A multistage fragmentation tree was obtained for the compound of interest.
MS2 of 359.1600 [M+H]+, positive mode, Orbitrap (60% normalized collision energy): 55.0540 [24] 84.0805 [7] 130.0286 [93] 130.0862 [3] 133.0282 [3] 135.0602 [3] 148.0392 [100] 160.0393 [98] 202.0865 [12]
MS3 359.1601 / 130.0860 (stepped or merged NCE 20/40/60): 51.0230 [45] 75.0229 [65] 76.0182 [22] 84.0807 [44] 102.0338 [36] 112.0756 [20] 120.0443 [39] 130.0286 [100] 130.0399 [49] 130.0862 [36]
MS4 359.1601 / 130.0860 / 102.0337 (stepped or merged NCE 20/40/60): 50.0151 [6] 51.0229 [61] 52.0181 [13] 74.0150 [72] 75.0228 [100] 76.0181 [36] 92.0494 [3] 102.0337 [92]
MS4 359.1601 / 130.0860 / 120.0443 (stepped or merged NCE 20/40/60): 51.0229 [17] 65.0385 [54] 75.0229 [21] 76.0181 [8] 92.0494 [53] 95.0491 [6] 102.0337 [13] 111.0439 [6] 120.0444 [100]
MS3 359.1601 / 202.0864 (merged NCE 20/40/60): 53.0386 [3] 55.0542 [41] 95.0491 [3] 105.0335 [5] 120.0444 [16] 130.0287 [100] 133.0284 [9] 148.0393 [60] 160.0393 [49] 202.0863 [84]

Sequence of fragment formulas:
C19H23N2O5+, minus C13H11NO3 gives C6H12NO2+
C19H23N2O5+, minus C7H11NO3 gives C12H12NO2+
FORMULA	C19H22N2O5
SMILES	CC(C)C(C(=O)N1CCC(C)(C(=O)O)C1)N1C(=O)c2ccccc2C1=O
